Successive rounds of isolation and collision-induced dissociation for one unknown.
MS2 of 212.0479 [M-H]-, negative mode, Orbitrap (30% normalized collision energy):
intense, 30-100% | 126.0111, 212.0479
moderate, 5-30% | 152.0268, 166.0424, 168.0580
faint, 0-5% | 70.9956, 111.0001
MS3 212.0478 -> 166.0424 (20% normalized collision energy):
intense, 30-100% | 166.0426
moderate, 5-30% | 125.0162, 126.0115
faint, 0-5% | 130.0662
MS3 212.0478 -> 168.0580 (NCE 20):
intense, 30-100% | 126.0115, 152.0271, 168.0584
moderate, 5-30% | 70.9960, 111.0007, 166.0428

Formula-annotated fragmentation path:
C10H11ClNO2- -(CH2O2)-> C9H9ClN-
C10H11ClNO2- -(CO2)-> C9H11ClN-
formula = C10H12ClNO2
smiles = CC(C)(Nc1ccc(Cl)cc1)C(=O)O
